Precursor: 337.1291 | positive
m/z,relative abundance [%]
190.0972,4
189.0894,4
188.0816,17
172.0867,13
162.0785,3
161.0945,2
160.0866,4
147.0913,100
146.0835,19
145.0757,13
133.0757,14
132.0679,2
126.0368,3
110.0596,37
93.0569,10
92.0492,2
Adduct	[M+H]+
Neutral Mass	336.1222
Formula	C18H16N4O3
Fragments	188.0816 C10H10N3O+, 147.0913 C9H11N2+, 146.0835 C9H10N2+
Smiles	Cc1ccn2c(C(=O)NN=Cc3ccc4c(c3)OCO4)c(C)nc2c1
Instrument	Orbitrap ID-X
Collision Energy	60% (normalized)
